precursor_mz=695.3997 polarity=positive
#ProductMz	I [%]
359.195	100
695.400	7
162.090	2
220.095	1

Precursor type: [2M+Na]+. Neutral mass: 336.2049. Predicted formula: C18H28N2O4. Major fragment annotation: 359.195 C18H28N2NaO4+. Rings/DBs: 6. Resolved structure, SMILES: O=C(O)CCC1CCCCN1C(=O)C1CC(=O)N(C2CCCC2)C1. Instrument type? Bruker timsTOF Pro 2. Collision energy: 20/40/60 eV combined. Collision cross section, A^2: 253.6.
